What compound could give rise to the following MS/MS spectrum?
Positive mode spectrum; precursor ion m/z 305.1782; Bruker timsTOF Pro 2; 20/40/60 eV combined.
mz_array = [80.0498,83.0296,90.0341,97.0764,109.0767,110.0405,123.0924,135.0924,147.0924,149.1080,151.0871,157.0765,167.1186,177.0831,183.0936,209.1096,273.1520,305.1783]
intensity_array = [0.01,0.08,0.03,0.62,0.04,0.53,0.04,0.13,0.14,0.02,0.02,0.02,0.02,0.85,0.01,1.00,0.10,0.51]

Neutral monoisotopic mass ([M+H]+): 305.1782 - 1.0073 = 304.1709 Da
Candidates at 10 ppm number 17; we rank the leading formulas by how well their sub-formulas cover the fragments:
C16H21FN4O +3.2 ppm, 100%
C9H18F2N10 +8.3 ppm, 68%
C18H25ClN2 +1.0 ppm, 56%
Peak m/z 273.1520 is consistent with C15H18FN4+, a subformula of C16H21FN4O but not of C9H18F2N10.
Fragments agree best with C16H21FN4O, which has 8 rings plus double bonds and a +3.2 ppm error.
Formulas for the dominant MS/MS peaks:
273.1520 C15H18FN4+, loss of methanol (CH4O)
209.1096 C11H14FN2O+, loss of C5H8N2
177.0831 C10H10FN2+, loss of C6H12N2O
110.0405 C6H5FN+, loss of C10H17N3O
97.0764 C5H9N2+, loss of C11H13FN2O
Result: 4-{[(2S,4R)-2-(4,5-dimethyl-1H-imidazol-2-yl)-4-methoxypyrrolidin-1-yl]methyl}-3-fluoropyridine | C16H21FN4O | COC1CC(c2nc(C)c(C)[nH]2)N(Cc2ccncc2F)C1
